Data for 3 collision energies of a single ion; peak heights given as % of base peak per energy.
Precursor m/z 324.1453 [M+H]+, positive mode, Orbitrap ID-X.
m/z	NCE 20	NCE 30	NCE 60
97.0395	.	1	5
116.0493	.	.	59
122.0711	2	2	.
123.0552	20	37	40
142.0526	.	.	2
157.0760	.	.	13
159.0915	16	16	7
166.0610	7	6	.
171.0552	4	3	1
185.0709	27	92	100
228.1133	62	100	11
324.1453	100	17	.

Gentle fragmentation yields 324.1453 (C17H18N5O2+) as the main ion, while stronger fragmentation makes 185.0709 (C11H9N2O+) the main ion.
- Which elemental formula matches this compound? C17H17N5O2
- SMILES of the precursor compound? Cn1nc(-c2ccccc2)cc1C(=O)NCCn1ncccc1=O
